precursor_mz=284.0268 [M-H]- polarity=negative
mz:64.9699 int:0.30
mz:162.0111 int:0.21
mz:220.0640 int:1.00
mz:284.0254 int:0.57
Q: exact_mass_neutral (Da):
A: 285.0339
Q: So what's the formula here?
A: C11H12ClN3O2S
Q: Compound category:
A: Isoquinolines and derivatives
Q: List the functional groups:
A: primary amine, sulfonamide, benzene ring, pyridine, aryl chloride
Q: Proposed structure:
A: NCCNS(=O)(=O)c1ccc(Cl)c2ccncc12
Q: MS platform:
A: Orbitrap ID-X
Q: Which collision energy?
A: NCE 30%
